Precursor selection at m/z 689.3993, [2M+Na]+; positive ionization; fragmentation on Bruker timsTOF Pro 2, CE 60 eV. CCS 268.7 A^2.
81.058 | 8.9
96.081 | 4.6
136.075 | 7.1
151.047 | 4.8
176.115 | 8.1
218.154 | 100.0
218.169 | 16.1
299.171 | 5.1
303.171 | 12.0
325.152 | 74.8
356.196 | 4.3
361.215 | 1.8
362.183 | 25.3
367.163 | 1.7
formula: C18H27N3O3
fragments: 325.152 C17H22N2NaO3+, 303.171 C17H23N2O3+, 218.154 C14H20NO+
smiles: C(=O)(CCN1CCC(Oc2cc(C)ccc2C)CC1)NC(=O)NC
